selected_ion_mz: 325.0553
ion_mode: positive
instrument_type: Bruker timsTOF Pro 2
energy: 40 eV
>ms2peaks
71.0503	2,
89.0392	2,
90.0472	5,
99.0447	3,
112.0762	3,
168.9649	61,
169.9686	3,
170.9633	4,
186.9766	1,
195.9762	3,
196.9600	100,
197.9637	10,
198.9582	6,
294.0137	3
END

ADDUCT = [M+H]+
FORMULA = C14H17BrN2O2
NAME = 3-bromo-5-methyl-N-(1-methyl-6-oxopiperidin-3-yl)benzamide
SMILES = Cc1cc(Br)cc(C(=O)NC2CCC(=O)N(C)C2)c1
